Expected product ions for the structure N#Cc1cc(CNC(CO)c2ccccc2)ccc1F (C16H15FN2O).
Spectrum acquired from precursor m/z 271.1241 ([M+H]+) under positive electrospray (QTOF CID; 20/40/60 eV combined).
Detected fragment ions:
msms = [(77.039, 33), (79.055, 8), (91.055, 8, "C7H7+"), (93.070, 3, "C7H9+"), (102.034, 2, "C7H4N+"), (102.047, 3), (103.055, 100, "C8H7+"), (107.030, 5, "C7H4F+"), (114.034, 10, "C8H4N+"), (121.065, 59, "C8H9O+"), (122.041, 2, "C7H5FN+"), (134.041, 31, "C8H5FN+"), (151.067, 53, "C8H8FN2+")]
